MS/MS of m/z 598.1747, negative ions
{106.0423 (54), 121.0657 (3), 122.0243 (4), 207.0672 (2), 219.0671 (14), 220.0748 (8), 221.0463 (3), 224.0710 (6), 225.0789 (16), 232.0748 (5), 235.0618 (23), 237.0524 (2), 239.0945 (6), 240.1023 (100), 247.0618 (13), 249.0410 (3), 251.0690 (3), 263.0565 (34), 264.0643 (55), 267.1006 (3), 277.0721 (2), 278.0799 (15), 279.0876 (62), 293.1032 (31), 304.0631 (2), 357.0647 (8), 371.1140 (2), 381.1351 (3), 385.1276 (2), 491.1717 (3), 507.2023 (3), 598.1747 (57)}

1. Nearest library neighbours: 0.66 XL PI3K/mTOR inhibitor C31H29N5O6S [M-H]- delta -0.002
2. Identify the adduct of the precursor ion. [M-H]-
3. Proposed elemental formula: C31H29N5O6S
4. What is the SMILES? COc1cc(Nc2nc3ccccc3nc2NS(=O)(=O)c2ccc(NC(=O)c3ccc(C)c(OC)c3)cc2)cc(OC)c1
5. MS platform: Orbitrap ID-X, MSn scans merged into one pseudo-MS2
6. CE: merged NCE 20/40/45/60
